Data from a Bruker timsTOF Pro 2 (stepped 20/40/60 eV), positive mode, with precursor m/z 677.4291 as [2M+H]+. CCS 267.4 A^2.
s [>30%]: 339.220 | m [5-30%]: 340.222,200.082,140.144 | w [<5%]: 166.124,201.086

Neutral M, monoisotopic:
338.2107
Best-fit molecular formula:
C20H26N4O
What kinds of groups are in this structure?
urea, benzene ring, pyrrolidine, pyrazole
Annotation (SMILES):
Cn1cc(NC(=O)N2CCC3(CCCCC3)C2)c(-c2ccccc2)n1
